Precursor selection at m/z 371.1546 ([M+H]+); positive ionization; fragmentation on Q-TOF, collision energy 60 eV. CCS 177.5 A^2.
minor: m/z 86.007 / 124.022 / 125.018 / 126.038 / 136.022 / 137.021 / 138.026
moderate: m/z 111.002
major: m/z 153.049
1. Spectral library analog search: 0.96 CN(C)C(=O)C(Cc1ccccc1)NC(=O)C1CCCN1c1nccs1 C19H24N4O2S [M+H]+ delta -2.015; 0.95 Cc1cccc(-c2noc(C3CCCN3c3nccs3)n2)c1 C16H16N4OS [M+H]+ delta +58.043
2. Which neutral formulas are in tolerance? C19H22N4O2S (+2.6 ppm), C21H20F2N2O2 (-5.3 ppm), C16H20F2N4O4 (+5.6 ppm), C16H32ClO3PS (-6.8 ppm), C21H23ClN2O2 (+6.8 ppm); 91 CHNOPSFCl formulas within 10 ppm
3. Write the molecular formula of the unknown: C19H22N4O2S
4. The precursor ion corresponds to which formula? C19H23N4O2S+
5. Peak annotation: 153.049 C7H9N2S+; 138.026 C6H6N2S+; 126.038 C6H8NS+; 111.002 C4H3N2S+
6. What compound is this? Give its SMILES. O=C(c1ccccc1)N1CCN(C(=O)C2CCCN2c2nccs2)CC1
